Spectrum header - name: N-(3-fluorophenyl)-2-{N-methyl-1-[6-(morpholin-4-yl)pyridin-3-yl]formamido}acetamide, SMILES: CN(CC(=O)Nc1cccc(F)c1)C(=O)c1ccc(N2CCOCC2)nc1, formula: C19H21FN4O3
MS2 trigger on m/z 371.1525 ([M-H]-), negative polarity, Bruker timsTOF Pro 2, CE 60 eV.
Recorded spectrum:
90.0349[22%]
110.0419[100%]
132.0329[34%]
133.0759[8%]
133.0788[5%]
145.0396[10%]
147.0562[10%]
163.0506[15%]
163.0883[50%]
165.0664[13%]
172.0518[17%]
217.0863[5%]
